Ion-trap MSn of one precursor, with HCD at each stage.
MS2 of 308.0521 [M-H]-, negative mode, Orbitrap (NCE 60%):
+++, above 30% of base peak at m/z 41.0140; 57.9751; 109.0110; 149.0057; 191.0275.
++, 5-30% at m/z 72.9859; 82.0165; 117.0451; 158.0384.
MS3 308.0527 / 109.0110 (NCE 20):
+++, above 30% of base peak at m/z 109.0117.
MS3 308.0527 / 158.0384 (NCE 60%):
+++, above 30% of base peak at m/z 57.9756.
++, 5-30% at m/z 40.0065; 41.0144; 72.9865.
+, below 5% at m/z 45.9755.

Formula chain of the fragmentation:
C13H14N3O2S2-, minus C7H9N3O2S gives C6H5S-
C13H14N3O2S2-, minus C8H6OS gives C5H8N3OS-
1. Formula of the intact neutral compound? C13H15N3O2S2
2. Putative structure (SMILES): CCOCc1nnc(NC(=O)CSc2ccccc2)s1
